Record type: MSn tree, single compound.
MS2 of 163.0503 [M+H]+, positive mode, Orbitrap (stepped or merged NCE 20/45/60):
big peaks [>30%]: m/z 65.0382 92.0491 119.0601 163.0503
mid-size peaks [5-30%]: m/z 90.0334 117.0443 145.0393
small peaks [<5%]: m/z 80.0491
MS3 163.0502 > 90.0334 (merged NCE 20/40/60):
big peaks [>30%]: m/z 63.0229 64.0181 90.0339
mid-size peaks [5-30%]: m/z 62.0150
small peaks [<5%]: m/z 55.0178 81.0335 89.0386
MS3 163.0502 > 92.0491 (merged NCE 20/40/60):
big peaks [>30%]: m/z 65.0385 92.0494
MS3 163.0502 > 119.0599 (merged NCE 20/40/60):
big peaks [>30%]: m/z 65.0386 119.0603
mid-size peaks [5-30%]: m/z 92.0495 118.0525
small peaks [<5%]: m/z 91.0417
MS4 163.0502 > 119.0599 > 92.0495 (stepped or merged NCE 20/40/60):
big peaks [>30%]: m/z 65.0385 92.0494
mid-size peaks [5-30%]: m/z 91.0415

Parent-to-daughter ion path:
C8H7N2O2+ -(CO2)-> C7H7N2+ -(CHN)-> C6H6N+
Formula: C8H6N2O2. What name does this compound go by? 1H-Indazole-6-carboxylic acid. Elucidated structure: c12ccc(C(=O)O)cc1[nH]nc2.
